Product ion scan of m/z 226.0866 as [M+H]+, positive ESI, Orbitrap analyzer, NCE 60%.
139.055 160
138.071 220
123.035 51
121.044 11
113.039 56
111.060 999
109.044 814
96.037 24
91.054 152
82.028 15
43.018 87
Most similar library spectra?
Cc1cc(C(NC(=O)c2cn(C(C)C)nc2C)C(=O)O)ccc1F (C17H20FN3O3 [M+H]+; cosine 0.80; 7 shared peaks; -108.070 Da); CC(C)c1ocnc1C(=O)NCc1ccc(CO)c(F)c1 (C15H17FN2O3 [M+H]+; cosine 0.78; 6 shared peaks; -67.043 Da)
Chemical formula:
C11H12FNO3
Informative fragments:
109.044 = fluorobenzyl, 91.054 = benzyl/tropylium
So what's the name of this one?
2-acetamido-2-(4-fluoro-3-methylphenyl)acetic acid
Suggested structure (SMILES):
CC(=O)NC(C(=O)O)c1ccc(F)c(C)c1
